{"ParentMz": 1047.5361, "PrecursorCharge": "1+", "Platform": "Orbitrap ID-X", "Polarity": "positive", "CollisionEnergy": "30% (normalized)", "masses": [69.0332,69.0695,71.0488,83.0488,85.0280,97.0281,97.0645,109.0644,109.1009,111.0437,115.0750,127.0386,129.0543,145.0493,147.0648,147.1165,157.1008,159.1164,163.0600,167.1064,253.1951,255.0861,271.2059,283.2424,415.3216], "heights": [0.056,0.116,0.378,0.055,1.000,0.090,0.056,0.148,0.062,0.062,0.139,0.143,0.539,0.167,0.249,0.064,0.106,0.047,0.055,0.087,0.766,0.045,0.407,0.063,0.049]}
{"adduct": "[M+H-H2O]+", "neutral_mass": "1064.5403", "precursor_ion": "C51H83O22+", "fragments": "129.0543 C6H9O3+, 85.0280 C4H5O2+, 71.0488 C4H7O+", "diagnostic_ions": "69.0695 = prenyl cation", "formula": "C51H84O23", "rdbe": "10", "class": "Steroids and steroid derivatives", "np_class": "Terpenoids > Steroids > Furostane steroids", "groups": "alcohol; glycoside; steroid-type tetracycle", "smiles": "CC(CCC1(O)OC2CC3C4CC=C5CC(OC6OC(CO)C(O)C(OC7OC(CO)C(O)C(O)C7O)C6OC6OC(C)C(O)C(O)C6O)CCC5(C)C4CCC3(C)C2C1C)COC1OC(CO)C(O)C(O)C1O", "name": "Protogracillin", "reported_from": "Dioscorea spongiosa, Dioscorea zingiberensis, Dioscorea collettii, Paris polyphylla and others"}
